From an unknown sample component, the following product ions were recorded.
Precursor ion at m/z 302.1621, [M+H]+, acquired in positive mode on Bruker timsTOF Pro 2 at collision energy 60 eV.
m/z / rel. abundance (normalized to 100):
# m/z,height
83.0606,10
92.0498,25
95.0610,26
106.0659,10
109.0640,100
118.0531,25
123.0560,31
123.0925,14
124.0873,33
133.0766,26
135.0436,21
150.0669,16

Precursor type [M+H]+; M(neutral) = 302.1621 - 1.0073 = 301.1548 Da.
22 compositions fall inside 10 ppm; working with C15H19N5O2 (+3.2 ppm; RDBE 9).
MS2 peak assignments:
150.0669 C7H8N3O+, loss of C8H12N2O
133.0766 C8H9N2+, loss of C7H11N3O2
124.0873 C6H10N3+, loss of C9H10N2O2
123.0560 C6H7N2O+, loss of C9H13N3O
118.0531 C7H6N2+, loss of C8H14N3O2
95.0610 C5H7N2+, loss of C10H13N3O2
92.0498 C6H6N+, loss of C9H14N4O2
Interpreted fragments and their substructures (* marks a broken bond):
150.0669 *C(=O)Nc1ccc(NC)nc1
124.0873 *Nc1ccc(NC)nc1
Confirmed: CNc1ccc(NC(=O)c2cn(C)nc2C2CCOC2)cn1 (C15H19N5O2).
